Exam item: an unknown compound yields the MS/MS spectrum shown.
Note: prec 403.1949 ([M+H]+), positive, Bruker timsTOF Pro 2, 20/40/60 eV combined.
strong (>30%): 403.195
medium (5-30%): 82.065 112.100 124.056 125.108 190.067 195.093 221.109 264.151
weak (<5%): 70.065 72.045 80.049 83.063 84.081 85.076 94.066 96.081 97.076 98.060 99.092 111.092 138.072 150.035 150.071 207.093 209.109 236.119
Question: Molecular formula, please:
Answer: C21H24F2N4O2
Question: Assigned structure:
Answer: O=C(CN1CCCN(CC(=O)Nc2ccc(F)cc2)CC1)Nc1ccc(F)cc1
